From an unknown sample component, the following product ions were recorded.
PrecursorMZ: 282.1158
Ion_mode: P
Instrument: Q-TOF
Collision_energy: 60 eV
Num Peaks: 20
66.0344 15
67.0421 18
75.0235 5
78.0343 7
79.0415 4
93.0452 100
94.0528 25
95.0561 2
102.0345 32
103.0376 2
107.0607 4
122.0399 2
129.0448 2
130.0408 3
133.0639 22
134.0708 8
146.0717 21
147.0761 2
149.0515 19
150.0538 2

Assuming [M+H]+, what neutral mass results? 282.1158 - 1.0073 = 281.1085 Da.
How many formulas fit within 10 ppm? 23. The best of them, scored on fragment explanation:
C12H13F2N5O -1.0 ppm, 95%
C15H12FN5 +3.0 ppm, 94%
C14H17ClFN3 -3.5 ppm, 92%
C12H16FN5S -9.0 ppm, 94%
C10H15N7OS +9.4 ppm, 86%
Rather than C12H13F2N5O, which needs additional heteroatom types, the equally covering C15H12FN5 is selected (+3.0 ppm, RDBE 12).
Product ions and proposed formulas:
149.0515 C8H6FN2+, loss of C7H7N3
146.0717 C8H8N3+, loss of C7H5FN2
133.0639 C7H7N3+, loss of C8H6FN2
130.0408 C7H4N3+, loss of C8H9FN2
102.0345 C7H4N+, loss of C8H9FN4
75.0235 C6H3+, loss of C9H10FN5
Each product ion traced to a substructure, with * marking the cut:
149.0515 *CNc1ccc(C#N)cc1F
146.0717 *CCc1nnc2ccccn12
133.0639 *Cc1nnc2ccccn12
130.0408 *Cc1nnc2ccccn12
The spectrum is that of 3-fluoro-4-[(2-{[1,2,4]triazolo[4,3-a]pyridin-3-yl}ethyl)amino]benzonitrile, C15H12FN5, SMILES N#Cc1ccc(NCCc2nnc3ccccn23)c(F)c1.
